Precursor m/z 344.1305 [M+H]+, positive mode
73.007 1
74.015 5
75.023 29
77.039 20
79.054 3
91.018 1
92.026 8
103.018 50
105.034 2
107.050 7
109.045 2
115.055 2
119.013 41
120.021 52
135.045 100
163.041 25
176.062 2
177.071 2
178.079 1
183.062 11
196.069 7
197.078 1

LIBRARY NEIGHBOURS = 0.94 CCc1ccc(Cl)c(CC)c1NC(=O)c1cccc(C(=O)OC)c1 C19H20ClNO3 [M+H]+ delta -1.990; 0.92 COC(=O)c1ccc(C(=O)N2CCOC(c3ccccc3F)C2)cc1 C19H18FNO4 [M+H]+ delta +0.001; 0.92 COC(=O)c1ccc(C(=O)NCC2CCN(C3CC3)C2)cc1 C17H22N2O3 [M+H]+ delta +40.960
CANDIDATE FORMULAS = C13H26ClNO5S (+3.5 ppm), C19H18FNO4 (+3.6 ppm), C11H19F6NO4 (+4.1 ppm), C9H22FN7O2S2 (-8.2 ppm), C10H26N5O2PS2 (-9.7 ppm); 65 CHNOPSFCl formulas within 10 ppm
FORMULA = C19H18FNO4
PRECURSOR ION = C19H19FNO4+
SMILES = COC(=O)c1cccc(C(=O)N2CCOC(c3ccccc3F)C2)c1
INSTRUMENT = Bruker timsTOF Pro 2
COLLISION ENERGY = 60 eV
CCS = 180.5
